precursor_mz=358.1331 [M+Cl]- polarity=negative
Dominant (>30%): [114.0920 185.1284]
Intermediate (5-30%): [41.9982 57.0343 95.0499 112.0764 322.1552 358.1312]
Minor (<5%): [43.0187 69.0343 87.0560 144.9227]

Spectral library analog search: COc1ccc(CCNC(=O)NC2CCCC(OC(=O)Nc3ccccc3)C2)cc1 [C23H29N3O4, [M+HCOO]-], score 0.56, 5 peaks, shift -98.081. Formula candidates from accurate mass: C11H22F5N3O2 (+1.5 ppm), C16H22FN3O3 (-2.5 ppm), C18H26ClNO2 (-4.7 ppm); 15 CHNOPSFCl formulas within 5 ppm. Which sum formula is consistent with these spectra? C16H22FN3O3. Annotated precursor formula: C16H22ClFN3O3-. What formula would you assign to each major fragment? 185.1284 C9H17N2O2-, 114.0920 C6H12NO-, 57.0343 C3H5O-. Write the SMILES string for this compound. CCNC(=O)NC1CCCC(OC(=O)Nc2ccc(F)cc2)C1. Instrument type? Orbitrap ID-X, MSn scans merged into one pseudo-MS2. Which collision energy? NCE 15/20/40/60 merged.
